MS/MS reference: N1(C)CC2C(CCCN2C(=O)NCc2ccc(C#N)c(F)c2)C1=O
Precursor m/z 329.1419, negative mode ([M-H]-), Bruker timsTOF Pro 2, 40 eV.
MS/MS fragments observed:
strong (>30%): 120.026 [C7H3FN-]
medium (5-30%): 100.020 151.086 [C8H11N2O-] 153.103 [C8H13N2O-] 175.031 [C9H4FN2O-]
weak (<5%): 147.035 [C8H4FN2-]
CCS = 181.6
